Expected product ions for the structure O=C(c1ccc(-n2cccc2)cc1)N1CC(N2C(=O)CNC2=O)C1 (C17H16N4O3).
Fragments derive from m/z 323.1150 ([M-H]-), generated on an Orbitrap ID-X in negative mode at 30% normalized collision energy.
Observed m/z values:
[41.9980, 37 <CNO->; 83.0245, 15 <C3H3N2O->; 94.0293, 4 <C5H4NO->; 97.0037, 7 <C3HN2O2->; 99.0194, 56 <C3H3N2O2->; 125.0349, 59 <C5H5N2O2->; 137.0350, 8 <C6H5N2O2->; 185.0712, 100 <C11H9N2O->; 211.0871, 4 <C13H11N2O->; 240.1134, 8 <C14H14N3O->; 280.1083, 3 <C16H14N3O2->; 323.1141, 15 <C17H15N4O3->]
